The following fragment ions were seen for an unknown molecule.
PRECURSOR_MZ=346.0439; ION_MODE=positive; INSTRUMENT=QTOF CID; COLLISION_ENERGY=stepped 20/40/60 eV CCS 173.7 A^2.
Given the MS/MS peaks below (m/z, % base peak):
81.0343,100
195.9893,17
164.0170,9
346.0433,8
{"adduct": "[M+H]+", "neutral_mass": "345.0354", "fragments": "195.9893 C8H6NOS2+, 164.0170 C8H6NOS+, 81.0343 C5H5O+", "formula": "C14H11N5O2S2", "rdbe": "12", "smiles": "o1ccc(-c2nc(CSc3nnnn3Cc3ccco3)cs2)c1", "name": "1-[(furan-2-yl)methyl]-5-({[2-(furan-3-yl)-1,3-thiazol-4-yl]methyl}sulfanyl)-1H-1,2,3,4-tetrazole"}
